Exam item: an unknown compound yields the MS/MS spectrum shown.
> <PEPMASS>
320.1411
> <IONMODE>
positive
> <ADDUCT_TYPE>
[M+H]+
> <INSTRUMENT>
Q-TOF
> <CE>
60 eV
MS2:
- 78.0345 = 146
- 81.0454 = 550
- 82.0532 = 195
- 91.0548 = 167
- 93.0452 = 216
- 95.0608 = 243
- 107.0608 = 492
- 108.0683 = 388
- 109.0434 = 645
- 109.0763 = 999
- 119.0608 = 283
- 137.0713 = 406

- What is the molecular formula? C16H18FN3O3
- Top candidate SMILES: n1cc[nH]c1C1(NC(=O)COc2cc(C)ccc2F)CCOC1
